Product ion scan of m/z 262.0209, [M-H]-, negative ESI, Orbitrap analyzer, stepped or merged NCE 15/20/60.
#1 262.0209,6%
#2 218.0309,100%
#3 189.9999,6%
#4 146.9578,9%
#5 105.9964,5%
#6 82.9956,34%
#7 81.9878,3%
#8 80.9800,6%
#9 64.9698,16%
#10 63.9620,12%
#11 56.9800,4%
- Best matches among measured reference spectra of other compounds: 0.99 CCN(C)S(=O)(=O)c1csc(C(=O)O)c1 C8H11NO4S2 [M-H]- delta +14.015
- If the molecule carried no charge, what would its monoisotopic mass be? 263.0286
- Formula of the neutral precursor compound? C9H13NO4S2
- Which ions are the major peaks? 218.0309 C8H12NO2S2-, 189.9999 C6H8NO2S2-, 146.9578 C4H3O2S2-, 105.9964 C2H4NO2S-, 82.9956 C4H3S-, 80.9800 C4HS-, 64.9698 HO2S-, 63.9620 O2S-
- Write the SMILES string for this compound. CCN(CC)S(=O)(=O)c1csc(C(=O)O)c1
